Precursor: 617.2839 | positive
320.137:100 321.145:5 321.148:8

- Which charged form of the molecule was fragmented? [2M+Na]+
- Neutral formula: C17H19N3O2
- Top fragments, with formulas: 320.137 C17H19N3NaO2+
- Instrument: Bruker timsTOF Pro 2
- Which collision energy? 20 eV
- CCS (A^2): 264.8
